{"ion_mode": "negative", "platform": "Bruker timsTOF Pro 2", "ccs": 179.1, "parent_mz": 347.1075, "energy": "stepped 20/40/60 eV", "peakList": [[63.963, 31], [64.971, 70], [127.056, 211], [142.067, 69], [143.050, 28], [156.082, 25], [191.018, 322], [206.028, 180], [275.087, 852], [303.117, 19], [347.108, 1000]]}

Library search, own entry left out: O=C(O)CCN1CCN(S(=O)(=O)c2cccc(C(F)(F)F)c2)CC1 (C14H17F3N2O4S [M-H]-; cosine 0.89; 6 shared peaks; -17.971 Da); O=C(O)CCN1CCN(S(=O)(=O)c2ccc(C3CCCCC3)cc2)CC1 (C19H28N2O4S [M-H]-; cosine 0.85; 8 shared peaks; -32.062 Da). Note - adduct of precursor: [M-H]-. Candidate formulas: C17H20N2O4S (+1.1 ppm), C14H21FN2O5S (-2.1 ppm), C14H24ClF3O2S (+2.9 ppm), C22H17FO3 (-4.0 ppm), C14H21F5O2S (-10.0 ppm); 92 CHNOPSFCl formulas within 10 ppm. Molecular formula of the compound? C17H20N2O4S. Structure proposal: O=C(O)CCN1CCN(S(=O)(=O)c2ccc3ccccc3c2)CC1.
